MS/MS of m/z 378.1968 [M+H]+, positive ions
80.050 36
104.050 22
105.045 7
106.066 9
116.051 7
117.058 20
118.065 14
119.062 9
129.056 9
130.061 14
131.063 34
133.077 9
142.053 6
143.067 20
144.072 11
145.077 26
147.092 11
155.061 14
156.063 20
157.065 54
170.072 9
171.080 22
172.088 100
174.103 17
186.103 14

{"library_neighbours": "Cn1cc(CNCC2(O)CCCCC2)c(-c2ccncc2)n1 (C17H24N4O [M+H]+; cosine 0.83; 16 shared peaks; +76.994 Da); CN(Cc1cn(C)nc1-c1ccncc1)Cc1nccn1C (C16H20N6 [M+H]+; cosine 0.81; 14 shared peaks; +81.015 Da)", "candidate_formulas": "C14H30ClF2N3O4 (+0.6 ppm), C19H33Cl2NO2 (+1.8 ppm), C18H27N5O2S (+2.6 ppm), C12H27ClF3N7O (-6.0 ppm), C15H29Cl2N7 (+8.9 ppm); 55 CHNOPSFCl formulas within 10 ppm", "formula": "C18H27N5O2S", "fragments": "172.088 C10H10N3+, 131.063 C5H11N2S+, 80.050 C5H6N+", "smiles": "CCN(C1CCN(Cc2cn(C)nc2-c2ccncc2)CC1)S(C)(=O)=O", "instrument": "Bruker timsTOF Pro 2", "collision_energy": "60 eV", "ccs": "186.7"}
